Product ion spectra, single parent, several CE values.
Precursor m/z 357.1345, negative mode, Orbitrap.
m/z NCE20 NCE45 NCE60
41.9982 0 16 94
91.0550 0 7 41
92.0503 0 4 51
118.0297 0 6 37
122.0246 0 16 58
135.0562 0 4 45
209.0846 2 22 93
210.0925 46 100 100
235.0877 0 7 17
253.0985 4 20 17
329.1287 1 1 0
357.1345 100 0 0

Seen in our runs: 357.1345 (C21H17N4O2-) tops the low-energy scan, 210.0925 (C14H12NO-) tops the high-energy scan.
How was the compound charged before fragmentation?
[M-H]-
What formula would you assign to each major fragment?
253.0985 C15H13N2O2-, 235.0877 C15H11N2O-, 210.0925 C14H12NO-, 209.0846 C14H11NO-, 135.0562 C7H7N2O-, 118.0297 C7H4NO-, 92.0503 C6H6N-, 91.0550 C7H7-
MolecularFormula:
C21H18N4O2
Canonical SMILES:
Cc1cccc(C(=O)Nc2ccc(C(=O)NN=Cc3cccnc3)cc2)c1
